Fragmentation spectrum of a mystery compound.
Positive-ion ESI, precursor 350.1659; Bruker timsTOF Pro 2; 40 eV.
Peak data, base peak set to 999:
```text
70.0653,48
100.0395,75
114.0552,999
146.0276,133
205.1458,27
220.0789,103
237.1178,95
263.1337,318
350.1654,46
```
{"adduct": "[M+H]+", "formula": "C16H23N5O2S", "smiles": "CCCCc1c(C)nc2nc(SCCN3CCOC3=O)nn2c1C"}
